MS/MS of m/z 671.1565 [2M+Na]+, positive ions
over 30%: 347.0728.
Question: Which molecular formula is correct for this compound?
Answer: C16H17FO4S
Question: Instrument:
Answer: Bruker timsTOF Pro 2
Question: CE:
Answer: 20 eV
Question: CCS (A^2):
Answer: 250.8
